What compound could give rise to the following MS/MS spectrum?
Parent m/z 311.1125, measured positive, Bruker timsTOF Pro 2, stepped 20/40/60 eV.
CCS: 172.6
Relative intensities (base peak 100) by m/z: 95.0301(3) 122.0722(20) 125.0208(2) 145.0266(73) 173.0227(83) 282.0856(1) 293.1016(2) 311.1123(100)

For [M+H]+ the neutral molecule weighs 311.1125 - 1.0073 = 310.1052.
Taking C14H13F3N4O from the 46 candidates at 10 ppm (+3.5 ppm error, RDBE 9).
Reading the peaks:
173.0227 C8H4F3O+, loss of C6H10N4
145.0266 C7H4F3+, loss of C7H10N4O
Explained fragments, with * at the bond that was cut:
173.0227 *C(=O)c1ccc(C(F)(F)F)cc1
145.0266 *c1ccc(C(F)(F)F)cc1
Everything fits O=C(NCc1nncn1C1CC1)c1ccc(C(F)(F)F)cc1, a C14H13F3N4O molecule.
Isomers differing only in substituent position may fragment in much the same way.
